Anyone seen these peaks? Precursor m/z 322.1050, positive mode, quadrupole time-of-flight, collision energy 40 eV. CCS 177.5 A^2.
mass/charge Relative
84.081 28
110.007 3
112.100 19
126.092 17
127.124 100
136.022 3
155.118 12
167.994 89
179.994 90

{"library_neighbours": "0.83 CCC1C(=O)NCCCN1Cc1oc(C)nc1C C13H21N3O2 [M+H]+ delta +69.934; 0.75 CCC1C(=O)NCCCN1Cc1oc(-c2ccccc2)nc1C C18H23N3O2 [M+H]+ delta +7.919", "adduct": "[M+H]+", "formula": "C15H19N3OS2", "precursor_ion": "C15H20N3OS2+", "fragments": "179.994 C8H6NS2+, 167.994 C7H6NS2+, 127.124 C7H15N2+, 112.100 C6H12N2+, 84.081 C5H10N+", "smiles": "CN1CCN(Cc2cnc(-c3cccs3)s2)C(C)(C)C1=O", "name": "1,3,3-trimethyl-4-{[2-(thiophen-2-yl)-1,3-thiazol-5-yl]methyl}piperazin-2-one"}
